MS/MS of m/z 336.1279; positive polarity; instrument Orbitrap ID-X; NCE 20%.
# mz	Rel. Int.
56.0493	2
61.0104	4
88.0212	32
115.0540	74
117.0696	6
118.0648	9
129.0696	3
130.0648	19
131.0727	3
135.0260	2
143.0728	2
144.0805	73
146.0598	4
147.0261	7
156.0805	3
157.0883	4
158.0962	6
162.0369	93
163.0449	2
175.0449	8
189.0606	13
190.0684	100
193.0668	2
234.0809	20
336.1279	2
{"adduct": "[M+H]+", "formula": "C18H17N5S", "smiles": "c1ccccc1C#CCNCCSc1nnnn1-c1ccccc1"}
